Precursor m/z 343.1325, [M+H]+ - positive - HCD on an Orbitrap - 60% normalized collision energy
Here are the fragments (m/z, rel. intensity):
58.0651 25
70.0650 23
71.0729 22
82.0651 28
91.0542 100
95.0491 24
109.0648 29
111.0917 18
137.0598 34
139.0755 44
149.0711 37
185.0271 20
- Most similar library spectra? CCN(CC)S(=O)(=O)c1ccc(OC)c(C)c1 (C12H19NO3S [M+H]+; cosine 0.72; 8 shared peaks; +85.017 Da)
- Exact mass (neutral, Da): 342.1249
- Formula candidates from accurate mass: C13H16F2N6O3 (+0.1 ppm), C10H21Cl2FN8 (+0.6 ppm), C15H22N2O5S (+0.8 ppm); 39 CHNOPSFCl formulas within 5 ppm
- Which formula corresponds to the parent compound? C15H22N2O5S
- Deduced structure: COc1ccc(S(=O)(=O)N2CCCN(CC(=O)O)CC2)cc1C
